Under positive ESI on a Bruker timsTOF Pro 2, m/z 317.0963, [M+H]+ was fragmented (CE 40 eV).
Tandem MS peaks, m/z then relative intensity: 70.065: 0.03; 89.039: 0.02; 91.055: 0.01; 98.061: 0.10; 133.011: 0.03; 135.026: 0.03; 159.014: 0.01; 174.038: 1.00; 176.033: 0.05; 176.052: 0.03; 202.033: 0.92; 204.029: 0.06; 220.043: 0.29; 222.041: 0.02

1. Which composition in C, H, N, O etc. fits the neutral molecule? C16H16N2O3S
2. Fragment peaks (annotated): 220.043 C11H10NO2S+, 202.033 C11H8NOS+, 176.052 C10H10NS+, 174.038 C10H8NS+, 98.061 C5H8NO+
3. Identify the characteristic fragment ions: 70.065 = pyrrolinium (proline/pyrrolidine immonium)
4. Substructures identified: ester; lactam; benzene ring; thiazole
5. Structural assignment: Cc1nc(-c2cccc(C(=O)OCC3CCC(=O)N3)c2)cs1
